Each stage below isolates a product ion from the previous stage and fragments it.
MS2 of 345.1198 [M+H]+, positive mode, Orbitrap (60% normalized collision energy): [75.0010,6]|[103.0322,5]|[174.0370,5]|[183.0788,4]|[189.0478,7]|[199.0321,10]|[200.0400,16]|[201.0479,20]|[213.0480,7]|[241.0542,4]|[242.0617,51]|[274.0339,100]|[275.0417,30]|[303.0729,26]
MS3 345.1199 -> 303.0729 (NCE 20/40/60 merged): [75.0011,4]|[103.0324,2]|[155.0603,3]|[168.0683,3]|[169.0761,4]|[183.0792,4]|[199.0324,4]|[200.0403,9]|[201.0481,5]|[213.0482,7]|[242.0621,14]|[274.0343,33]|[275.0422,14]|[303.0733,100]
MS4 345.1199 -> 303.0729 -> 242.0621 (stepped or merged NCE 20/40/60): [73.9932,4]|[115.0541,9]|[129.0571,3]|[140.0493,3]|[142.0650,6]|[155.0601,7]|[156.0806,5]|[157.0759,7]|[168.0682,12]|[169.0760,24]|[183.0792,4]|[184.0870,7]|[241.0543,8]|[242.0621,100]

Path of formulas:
C17H21N4S2+ -(C3H6)-> C14H15N4S2+ -(C2H5S)-> C12H10N4S+
Molecular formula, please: C17H20N4S2
Write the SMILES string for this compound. CCn1c(SC(C)C)nnc1-c1cc(-c2ccccc2)sc1N
